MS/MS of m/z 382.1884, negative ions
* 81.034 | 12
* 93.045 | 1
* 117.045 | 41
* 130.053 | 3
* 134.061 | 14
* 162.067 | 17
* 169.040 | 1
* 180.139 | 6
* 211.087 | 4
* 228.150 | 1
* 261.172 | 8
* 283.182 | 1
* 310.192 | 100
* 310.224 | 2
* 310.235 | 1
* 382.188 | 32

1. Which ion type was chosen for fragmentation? [M-H]-
2. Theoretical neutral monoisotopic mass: 383.1957
3. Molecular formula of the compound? C20H25N5O3
4. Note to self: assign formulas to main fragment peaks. 261.172 C14H21N4O-; 180.139 C11H18NO-; 162.067 C8H8N3O-; 117.045 C7H5N2-; 81.034 C5H5O-
5. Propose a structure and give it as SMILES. CC1CCCN(C(=O)C(Cc2cn(-c3cncc(C(=O)O)c3)nn2)C2CC2)C1
6. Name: 5-{4-[2-cyclopropyl-3-(3-methylpiperidin-1-yl)-3-oxopropyl]-1H-1,2,3-triazol-1-yl}pyridine-3-carboxylic acid
7. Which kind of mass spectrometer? Orbitrap ID-X
8. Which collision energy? stepped or merged NCE 20/30/60
